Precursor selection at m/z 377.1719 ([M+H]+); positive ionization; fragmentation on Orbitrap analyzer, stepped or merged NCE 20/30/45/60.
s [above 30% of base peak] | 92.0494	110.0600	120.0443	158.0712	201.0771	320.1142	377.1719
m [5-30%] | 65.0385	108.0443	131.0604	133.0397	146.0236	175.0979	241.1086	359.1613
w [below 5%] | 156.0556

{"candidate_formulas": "C20H20N6O2 (-0.4 ppm), C12H24N8O4S (+1.3 ppm), C10H26F2N8OS2 (+1.9 ppm), C22H29ClOS (+4.9 ppm); 52 CHNOPSFCl formulas within 5 ppm", "formula": "C20H20N6O2", "fragments": "320.1142 C17H14N5O2+; 201.0771 C10H9N4O+; 158.0712 C9H8N3+", "groups": "amide; urea; benzene ring; pyridine; imidazole", "smiles": "O=C(NCc1cccnc1-n1ccnc1)Nc1cccc(C(=O)NC2CC2)c1"}
